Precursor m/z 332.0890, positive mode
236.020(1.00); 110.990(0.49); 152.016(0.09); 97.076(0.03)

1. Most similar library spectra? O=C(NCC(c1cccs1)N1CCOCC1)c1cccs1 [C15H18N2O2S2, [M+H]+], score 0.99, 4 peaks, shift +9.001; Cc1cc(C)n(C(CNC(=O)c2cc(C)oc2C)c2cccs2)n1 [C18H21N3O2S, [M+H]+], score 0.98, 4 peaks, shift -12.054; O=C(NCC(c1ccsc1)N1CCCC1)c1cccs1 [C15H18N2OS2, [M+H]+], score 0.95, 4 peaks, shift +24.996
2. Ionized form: [M+H]+
3. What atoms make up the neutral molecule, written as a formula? C16H17N3OS2
4. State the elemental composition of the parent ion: C16H18N3OS2+
5. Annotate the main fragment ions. 236.020 C11H10NOS2+, 152.016 C7H6NOS+, 110.990 C5H3OS+, 97.076 C5H9N2+
6. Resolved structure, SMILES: Cc1cc(C)n(C(CNC(=O)c2cccs2)c2cccs2)n1
7. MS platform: Orbitrap ID-X
8. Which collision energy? NCE 20
